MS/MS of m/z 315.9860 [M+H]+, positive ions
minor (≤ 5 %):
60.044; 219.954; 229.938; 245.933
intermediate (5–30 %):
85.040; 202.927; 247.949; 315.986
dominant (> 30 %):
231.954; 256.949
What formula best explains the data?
C9H10BrN5OS
To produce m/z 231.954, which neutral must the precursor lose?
C3H4N2O
Canonical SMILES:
CSc1ncc(Br)c(NCc2nnc(C)o2)n1
Instrument:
Orbitrap ID-X
Which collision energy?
NCE 30%
